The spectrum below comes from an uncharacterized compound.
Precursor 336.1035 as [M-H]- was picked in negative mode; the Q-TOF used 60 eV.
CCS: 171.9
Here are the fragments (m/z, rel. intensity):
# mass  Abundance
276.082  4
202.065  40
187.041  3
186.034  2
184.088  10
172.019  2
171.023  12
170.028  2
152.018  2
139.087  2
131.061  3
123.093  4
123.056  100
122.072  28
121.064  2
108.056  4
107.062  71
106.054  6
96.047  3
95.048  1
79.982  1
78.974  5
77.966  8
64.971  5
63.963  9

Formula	C15H19N3O4S
Groups	carboxylic acid, sulfonamide, benzene ring, imidazole
Smiles	CC(C)c1nc(S(=O)(=O)NCc2cccc(C(=O)O)c2)cn1C
Name	3-{[1-methyl-2-(propan-2-yl)-1H-imidazole-4-sulfonamido]methyl}benzoic acid
